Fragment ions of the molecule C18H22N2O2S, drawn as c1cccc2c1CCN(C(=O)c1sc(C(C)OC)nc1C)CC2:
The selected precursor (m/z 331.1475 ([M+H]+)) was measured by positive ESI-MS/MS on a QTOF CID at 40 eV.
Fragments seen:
#ProductMz;I
73.011;5
117.070;4
124.022;5
126.038;100
128.034;5
129.070;10
131.084;10
144.082;3
146.097;26
148.112;4
152.017;16
299.122;22
CCS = 178.7
